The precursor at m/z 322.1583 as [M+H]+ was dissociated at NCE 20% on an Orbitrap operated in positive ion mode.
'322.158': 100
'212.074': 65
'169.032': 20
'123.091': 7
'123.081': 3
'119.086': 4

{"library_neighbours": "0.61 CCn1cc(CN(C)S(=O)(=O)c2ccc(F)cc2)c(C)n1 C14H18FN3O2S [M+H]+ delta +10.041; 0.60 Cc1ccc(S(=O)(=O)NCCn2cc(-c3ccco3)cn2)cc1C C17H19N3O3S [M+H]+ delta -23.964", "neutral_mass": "321.1511", "formula": "C16H23N3O2S", "smiles": "Cc1ccc(C)c(S(=O)(=O)N(C)Cc2c(C)nn(C)c2C)c1", "name": "N,2,5-trimethyl-N-[(1,3,5-trimethyl-1H-pyrazol-4-yl)methyl]benzenesulfonamide"}
